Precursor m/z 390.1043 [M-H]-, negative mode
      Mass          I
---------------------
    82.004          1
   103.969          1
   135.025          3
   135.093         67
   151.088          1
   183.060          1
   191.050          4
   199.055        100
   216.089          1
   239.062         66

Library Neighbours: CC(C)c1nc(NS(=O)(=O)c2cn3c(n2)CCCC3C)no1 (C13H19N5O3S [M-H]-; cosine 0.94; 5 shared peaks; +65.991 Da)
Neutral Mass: 391.1114
Formula: C17H18FN5O3S
Groups: sulfonamide, benzene ring, imidazole, aryl fluoride
Smiles: CC1CCCc2nc(S(=O)(=O)Nc3noc(Cc4ccc(F)cc4)n3)cn21
Instrument: Bruker timsTOF Pro 2
Collision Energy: 40 eV
Ccs: 195.3
